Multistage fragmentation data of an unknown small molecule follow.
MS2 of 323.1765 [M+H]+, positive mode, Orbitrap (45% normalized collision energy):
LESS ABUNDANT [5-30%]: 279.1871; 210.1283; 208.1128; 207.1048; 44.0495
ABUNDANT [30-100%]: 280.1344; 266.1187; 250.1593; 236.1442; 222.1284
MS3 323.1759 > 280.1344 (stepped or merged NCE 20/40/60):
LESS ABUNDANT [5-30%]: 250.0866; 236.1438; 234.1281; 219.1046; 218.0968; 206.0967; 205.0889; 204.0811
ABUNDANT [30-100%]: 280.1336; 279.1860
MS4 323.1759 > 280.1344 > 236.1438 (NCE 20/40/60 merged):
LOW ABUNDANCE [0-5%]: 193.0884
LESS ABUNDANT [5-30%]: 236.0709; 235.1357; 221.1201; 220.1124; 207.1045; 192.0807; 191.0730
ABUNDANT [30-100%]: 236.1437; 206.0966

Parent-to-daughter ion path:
C20H23N2O2+ -(C2H5N)-> C18H18NO2+ -(CO2)-> C17H18N+
{"formula": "C20H22N2O2", "name": "Apovincaminic acid", "smiles": "CCC12C=C(C(=O)O)n3c4c(c5ccccc53)CCN(CCC1)C42"}
